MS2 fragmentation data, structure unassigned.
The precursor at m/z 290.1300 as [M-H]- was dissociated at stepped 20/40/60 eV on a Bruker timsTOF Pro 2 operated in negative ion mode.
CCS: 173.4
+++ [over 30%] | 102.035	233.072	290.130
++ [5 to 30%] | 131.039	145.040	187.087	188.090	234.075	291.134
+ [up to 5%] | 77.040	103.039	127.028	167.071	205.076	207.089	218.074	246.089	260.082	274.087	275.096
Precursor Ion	C18H16N3O-
Formula	C18H17N3O
Groups	amide; aniline nitrogen; nitrile; benzene ring
Smiles	N#Cc1ccccc1CNc1ccccc1C(=O)NC1CC1
Name	2-{[(2-cyanophenyl)methyl]amino}-N-cyclopropylbenzamide
